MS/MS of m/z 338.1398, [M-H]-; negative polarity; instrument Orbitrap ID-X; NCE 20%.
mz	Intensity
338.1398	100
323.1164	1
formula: C20H21NO4
smiles: CCCC(=O)Nc1ccc2c(c1)C(=O)CC(c1ccc(OC)cc1)O2
